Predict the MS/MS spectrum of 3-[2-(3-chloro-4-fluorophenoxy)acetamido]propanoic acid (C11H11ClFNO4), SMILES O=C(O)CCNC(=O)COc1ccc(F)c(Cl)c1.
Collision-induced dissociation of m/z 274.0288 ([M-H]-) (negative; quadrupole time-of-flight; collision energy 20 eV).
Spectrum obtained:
mz = np.array([202.008, 144.002, 144.986, 274.028, 216.023])
RelativeIntensity = np.array([1.00, 0.45, 0.34, 0.17, 0.05])
